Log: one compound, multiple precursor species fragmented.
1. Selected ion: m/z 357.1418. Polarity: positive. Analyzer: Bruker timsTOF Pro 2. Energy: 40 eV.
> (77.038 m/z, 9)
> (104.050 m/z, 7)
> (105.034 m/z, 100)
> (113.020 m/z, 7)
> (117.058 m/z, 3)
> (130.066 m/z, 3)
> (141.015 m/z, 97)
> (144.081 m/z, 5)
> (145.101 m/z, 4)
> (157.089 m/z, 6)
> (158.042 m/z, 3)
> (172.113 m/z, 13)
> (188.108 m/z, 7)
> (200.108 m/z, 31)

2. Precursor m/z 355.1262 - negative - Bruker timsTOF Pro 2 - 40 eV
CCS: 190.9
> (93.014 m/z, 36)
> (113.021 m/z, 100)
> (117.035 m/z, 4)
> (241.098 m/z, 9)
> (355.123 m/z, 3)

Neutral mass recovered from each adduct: 356.1345 from 357.1418 as [M+H]+, 356.1335 from 355.1262 as [M-H]-.
Which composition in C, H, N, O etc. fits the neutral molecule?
C20H18F2N2O2
Determine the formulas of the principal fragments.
from the [M+H]+ precursor, 141.015 C7H3F2O+, 113.020 C6H3F2+, 105.034 C7H5O+, 104.050 C7H6N+, 77.038 C6H5+
What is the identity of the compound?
3,5-difluoro-N-[2-methyl-2-(2-phenyl-1,3-oxazol-4-yl)propyl]benzamide
Molecular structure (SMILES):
CC(C)(CNC(=O)c1cc(F)cc(F)c1)c1coc(-c2ccccc2)n1
